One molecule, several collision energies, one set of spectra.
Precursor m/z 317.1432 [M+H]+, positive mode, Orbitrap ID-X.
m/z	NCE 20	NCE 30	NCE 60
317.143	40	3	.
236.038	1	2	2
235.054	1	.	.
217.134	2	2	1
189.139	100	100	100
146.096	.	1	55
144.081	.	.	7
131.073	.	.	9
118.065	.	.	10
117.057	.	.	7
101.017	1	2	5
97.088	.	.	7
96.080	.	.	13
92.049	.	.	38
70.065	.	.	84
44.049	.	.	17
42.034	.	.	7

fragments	189.139 C12H17N2+, 146.096 C10H12N+, 118.065 C8H8N+, 96.080 C6H10N+, 92.049 C6H6N+, 70.065 C4H8N+, 44.049 C2H6N+
formula	C16H20N4OS
smiles	O=C(CN1CCC(Cc2cccnc2)CC1)Nc1nccs1
